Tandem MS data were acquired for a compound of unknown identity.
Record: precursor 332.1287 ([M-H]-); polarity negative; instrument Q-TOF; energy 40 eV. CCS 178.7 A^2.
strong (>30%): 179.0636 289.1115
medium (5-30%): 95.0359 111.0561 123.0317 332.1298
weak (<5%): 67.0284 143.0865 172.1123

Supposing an [M-H]- ion, M works out to 332.1287 + 1.0073 = 333.1360 Da.
55 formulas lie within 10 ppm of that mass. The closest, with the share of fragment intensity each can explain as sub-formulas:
C11H17F2N7O3 -0.4 ppm, 100%
C13H23N3O5S +0.4 ppm, 100%
C16H20ClN5O +1.0 ppm, 100%
C15H20N5O2P +1.5 ppm, 100%
Fragment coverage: C16H20ClN5O equals C11H17F2N7O3. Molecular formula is C16H20ClN5O (+1.0 ppm, RDBE 9).
With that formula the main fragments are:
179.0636 C11H12Cl-, loss of C5H7N5O
143.0865 C11H11-, loss of C5H8ClN5O
123.0317 C4H3N4O-, loss of C12H16ClN
95.0359 C3H3N4-, loss of C13H16ClNO
Rough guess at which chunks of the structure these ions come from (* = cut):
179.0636 *C1(c2cccc(Cl)c2)CCCC1
143.0865 *c1cccc(C2(*)CCCC2)c1
123.0317 *C(=O)CCc1nn[nH]n1
95.0359 *CCc1nn[nH]n1
Top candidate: N-{[1-(3-chlorophenyl)cyclopentyl]methyl}-3-(2H-1,2,3,4-tetrazol-5-yl)propanamide, C16H20ClN5O, SMILES O=C(CCc1nn[nH]n1)NCC1(c2cccc(Cl)c2)CCCC1
